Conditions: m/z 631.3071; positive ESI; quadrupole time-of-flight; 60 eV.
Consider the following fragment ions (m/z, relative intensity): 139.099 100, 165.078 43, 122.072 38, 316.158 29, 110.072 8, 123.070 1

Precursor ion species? [2M+H]+. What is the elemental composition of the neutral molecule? C16H18FN5O. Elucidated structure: O=C(NCc1nnc2n1CCC2)NC1(c2cccc(F)c2)CC1.
